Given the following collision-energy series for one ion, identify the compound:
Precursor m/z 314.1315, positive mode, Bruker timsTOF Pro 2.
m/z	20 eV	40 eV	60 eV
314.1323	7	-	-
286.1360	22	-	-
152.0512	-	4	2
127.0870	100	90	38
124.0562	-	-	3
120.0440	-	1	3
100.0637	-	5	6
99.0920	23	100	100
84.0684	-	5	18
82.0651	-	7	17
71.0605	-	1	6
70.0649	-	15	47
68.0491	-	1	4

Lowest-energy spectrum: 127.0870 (C6H11N2O+) on top. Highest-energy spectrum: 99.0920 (C5H11N2+) on top.
adduct	[M+H]+
fragments	286.1360 C13H18F2N3O2+, 127.0870 C6H11N2O+, 99.0920 C5H11N2+, 84.0684 C4H8N2+, 82.0651 C5H8N+, 70.0649 C4H8N+
formula	C14H17F2N3O3
smiles	CC(C(=O)Nc1ccc(OC(F)F)cc1)N1CCNC(=O)C1
